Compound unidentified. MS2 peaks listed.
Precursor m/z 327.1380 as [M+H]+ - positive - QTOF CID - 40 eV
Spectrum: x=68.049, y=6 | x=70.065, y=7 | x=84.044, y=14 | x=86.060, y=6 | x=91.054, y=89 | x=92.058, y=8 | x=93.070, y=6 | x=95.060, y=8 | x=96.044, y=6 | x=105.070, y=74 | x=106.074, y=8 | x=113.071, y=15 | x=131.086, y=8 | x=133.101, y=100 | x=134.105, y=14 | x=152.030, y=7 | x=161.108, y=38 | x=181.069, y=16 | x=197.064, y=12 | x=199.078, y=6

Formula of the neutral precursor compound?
C15H22N2O4S
Structure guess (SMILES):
CCC(C)c1ccc(S(=O)(=O)N2CCC(O)(C(N)=O)C2)cc1
